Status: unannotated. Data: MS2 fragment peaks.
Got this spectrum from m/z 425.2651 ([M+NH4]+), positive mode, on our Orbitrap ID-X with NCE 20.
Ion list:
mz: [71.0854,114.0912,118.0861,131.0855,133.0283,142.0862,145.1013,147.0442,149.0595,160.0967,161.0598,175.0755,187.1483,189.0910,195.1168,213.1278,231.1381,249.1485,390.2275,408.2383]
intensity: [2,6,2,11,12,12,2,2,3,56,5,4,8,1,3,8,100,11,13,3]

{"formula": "C22H33NO6", "rdbe": "7", "class": "Organoheterocyclic compounds / Naphthofurans", "groups": "ester, lactone, amide, alcohol", "smiles": "CC(=O)NC(C(=O)OC1CCC(C)(C)C2CC=C3C(=O)OCC3(O)C12C)C(C)C", "name": "Berkedrimane B"}
